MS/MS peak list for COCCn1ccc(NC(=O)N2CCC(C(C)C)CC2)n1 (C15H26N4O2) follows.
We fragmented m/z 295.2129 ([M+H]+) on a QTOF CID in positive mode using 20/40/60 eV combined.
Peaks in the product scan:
strong (>30%): 295.2136 [C15H27N4O2+] 168.0775 [C7H10N3O2+] 128.1440 [C8H18N+]
medium (5-30%): 136.0513 [C6H6N3O+]
weak (<5%): 110.0356 [C4H4N3O+] 81.0458 [C4H5N2+]
